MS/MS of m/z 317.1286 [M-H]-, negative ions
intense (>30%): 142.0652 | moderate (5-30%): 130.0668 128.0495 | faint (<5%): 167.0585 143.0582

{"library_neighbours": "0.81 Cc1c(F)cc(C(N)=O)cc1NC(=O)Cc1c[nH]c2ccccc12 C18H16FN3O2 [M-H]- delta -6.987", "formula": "C20H18N2O2", "fragments": "142.0652 C10H8N-, 130.0668 C9H8N-, 128.0495 C9H6N-", "smiles": "O=C(O)C1Cc2ccccc2CN1Cc1cncc2ccccc12", "instrument": "Bruker timsTOF Pro 2", "collision_energy": "40 eV", "ccs": "178.7"}
